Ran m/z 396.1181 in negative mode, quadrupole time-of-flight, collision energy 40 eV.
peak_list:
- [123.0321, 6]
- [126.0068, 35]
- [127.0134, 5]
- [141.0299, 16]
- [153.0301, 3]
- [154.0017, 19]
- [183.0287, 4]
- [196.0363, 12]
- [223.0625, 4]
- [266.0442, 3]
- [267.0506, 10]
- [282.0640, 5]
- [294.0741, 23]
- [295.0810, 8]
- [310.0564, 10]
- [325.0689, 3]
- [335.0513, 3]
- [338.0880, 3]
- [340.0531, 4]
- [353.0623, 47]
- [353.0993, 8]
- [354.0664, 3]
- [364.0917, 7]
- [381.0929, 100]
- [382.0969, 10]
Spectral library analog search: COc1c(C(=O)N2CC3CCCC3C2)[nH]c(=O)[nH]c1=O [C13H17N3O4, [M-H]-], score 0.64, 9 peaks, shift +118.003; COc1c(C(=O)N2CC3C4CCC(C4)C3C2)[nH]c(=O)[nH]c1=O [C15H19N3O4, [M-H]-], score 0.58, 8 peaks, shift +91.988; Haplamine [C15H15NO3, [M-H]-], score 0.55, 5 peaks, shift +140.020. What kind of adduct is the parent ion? [M-H]-. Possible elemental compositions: C13H24FN5O4S2 (0.0 ppm), C18H18F3N3O4 (+1.1 ppm), C22H24NO2PS (-2.9 ppm), C13H19N9O4S (-6.8 ppm), C12H25ClN7O2PS (+9.4 ppm); 147 CHNOPSFCl formulas within 10 ppm. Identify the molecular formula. C18H18F3N3O4. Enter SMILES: COc1c(C(=O)N2CCCC(c3cccc(C(F)(F)F)c3)C2)[nH]c(=O)[nH]c1=O.
